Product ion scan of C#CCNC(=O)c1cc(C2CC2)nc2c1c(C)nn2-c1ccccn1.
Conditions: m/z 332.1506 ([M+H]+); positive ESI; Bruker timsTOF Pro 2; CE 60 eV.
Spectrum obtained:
(78.0338 | 100) (C5H4N+),(142.0529 | 31),(172.0876 | 20) (C10H10N3+),(182.0747 | 25),(194.0728 | 21) (C12H8N3+),(206.0739 | 19) (C13H8N3+),(207.0806 | 34),(208.0862 | 61),(221.0879 | 19),(222.0996 | 23),(233.0845 | 20) (C14H9N4+),(234.0929 | 20),(235.0986 | 44) (C14H11N4+),(248.1041 | 35),(249.1136 | 49) (C15H13N4+),(250.1193 | 31)
